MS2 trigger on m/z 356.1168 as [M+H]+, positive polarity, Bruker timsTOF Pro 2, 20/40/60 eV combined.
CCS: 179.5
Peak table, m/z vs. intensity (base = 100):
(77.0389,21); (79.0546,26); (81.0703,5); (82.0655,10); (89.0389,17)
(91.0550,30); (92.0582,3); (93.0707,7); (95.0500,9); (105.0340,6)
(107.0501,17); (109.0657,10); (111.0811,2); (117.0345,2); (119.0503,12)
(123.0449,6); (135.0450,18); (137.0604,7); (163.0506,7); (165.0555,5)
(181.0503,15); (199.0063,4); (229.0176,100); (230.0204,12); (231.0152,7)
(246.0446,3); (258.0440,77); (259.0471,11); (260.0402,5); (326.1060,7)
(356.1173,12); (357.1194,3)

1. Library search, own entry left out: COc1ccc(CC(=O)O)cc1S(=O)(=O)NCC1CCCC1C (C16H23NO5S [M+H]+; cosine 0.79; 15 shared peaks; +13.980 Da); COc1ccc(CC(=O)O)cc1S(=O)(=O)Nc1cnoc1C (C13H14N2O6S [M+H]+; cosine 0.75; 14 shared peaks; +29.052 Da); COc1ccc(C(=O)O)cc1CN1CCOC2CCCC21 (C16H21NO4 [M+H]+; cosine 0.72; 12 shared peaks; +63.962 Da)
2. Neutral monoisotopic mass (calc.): 355.1090
3. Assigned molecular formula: C16H21NO6S
4. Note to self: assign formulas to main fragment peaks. 258.0440 C10H12NO5S+; 229.0176 C9H9O5S+; 91.0550 C7H7+
5. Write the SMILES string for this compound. COc1ccc(CC(=O)O)cc1S(=O)(=O)N1CCC2(CCO2)CC1
